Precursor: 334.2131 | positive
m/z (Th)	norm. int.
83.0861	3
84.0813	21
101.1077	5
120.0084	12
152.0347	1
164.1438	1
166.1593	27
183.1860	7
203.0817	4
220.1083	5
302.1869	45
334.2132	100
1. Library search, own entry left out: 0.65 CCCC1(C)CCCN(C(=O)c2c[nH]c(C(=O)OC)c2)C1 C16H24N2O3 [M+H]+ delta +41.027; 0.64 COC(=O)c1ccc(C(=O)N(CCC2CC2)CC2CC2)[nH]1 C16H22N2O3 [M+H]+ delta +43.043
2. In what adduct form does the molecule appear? [M+H]+
3. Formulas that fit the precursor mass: C11H27N9OS (-0.3 ppm), C18H27N3O3 (+1.7 ppm), C16H29F2N3S (+2.4 ppm); 18 CHNOPSFCl formulas within 10 ppm
4. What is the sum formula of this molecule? C18H27N3O3
5. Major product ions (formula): 302.1869 C17H24N3O2+, 183.1860 C11H23N2+, 166.1593 C11H20N+, 120.0084 C6H2NO2+, 84.0813 C5H10N+
6. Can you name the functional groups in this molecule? ester; amide; methoxy; tertiary amine; piperidine
7. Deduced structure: COC(=O)c1ccc(C(=O)NC2CCN(C3CCCCC3)CC2)[nH]1
8. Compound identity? methyl 5-[(1-cyclohexylpiperidin-4-yl)carbamoyl]-1H-pyrrole-2-carboxylate
9. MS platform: Bruker timsTOF Pro 2
10. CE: stepped 20/40/60 eV
11. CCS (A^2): 187.8
